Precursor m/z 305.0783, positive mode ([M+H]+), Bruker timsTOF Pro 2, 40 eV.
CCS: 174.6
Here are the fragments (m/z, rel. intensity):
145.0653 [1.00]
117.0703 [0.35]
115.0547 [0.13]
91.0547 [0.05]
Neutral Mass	304.0704
Formula	C15H16N2OS2
Precursor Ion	C15H17N2OS2+
Fragments	145.0653 C10H9O+, 117.0703 C9H9+, 115.0547 C9H7+
Rdbe	9
Smiles	CSc1sc(NC(=O)c2ccc3c(c2)CCC3)nc1C
